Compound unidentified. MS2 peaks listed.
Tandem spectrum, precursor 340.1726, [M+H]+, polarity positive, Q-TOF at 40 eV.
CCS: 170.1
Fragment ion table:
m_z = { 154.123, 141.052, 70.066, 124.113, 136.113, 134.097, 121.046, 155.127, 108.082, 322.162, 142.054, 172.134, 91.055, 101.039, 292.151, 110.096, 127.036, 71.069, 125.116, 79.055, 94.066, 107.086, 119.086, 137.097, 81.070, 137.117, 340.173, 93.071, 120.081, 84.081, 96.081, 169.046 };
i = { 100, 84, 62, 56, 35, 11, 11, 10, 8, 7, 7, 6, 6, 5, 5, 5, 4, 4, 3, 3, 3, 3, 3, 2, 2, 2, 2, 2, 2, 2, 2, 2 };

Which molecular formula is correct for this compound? C18H23F2NO3. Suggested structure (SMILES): O=C(CCc1cc(F)ccc1F)N1CCCC1C1COCCC1O.
